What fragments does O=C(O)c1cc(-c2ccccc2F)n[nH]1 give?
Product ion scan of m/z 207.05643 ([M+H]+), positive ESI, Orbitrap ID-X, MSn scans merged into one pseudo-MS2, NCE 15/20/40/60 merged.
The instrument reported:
57.01342=0.12; 81.01337=0.05; 83.02902=0.11; 88.01806=0.03; 107.02900=0.54; 109.04460=0.02 C7H6F+; 113.03844=0.04; 114.03366=0.04; 132.04424=0.04; 133.04463=0.20; 134.03984=0.88; 189.04575=0.50 C10H6FN2O+; 207.05603=1.00 C10H8FN2O2+
